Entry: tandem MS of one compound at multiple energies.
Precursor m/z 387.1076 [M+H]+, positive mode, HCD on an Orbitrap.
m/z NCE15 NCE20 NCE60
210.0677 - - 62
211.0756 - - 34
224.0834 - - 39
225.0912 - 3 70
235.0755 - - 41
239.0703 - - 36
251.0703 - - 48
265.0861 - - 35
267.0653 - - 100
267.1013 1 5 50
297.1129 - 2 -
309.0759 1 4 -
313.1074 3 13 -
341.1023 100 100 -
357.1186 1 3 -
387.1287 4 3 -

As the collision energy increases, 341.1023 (C19H17O6+) gives way to 267.0653 (C16H11O4+) as the dominant ion.
Fragments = 341.1023 C19H17O6+, 313.1074 C18H17O5+, 267.1013 C17H15O3+, 267.0653 C16H11O4+, 265.0861 C17H13O3+, 251.0703 C16H11O3+, 239.0703 C15H11O3+, 235.0755 C16H11O2+
Formula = C20H18O8
Class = Benzenoids > Benzene and substituted derivatives > Biphenyls and derivatives
Name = Terphenolide
Smiles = COc1cc(-c2ccc(O)cc2)c(OC)c(O)c1C1=CC(=O)OC1CC(=O)O
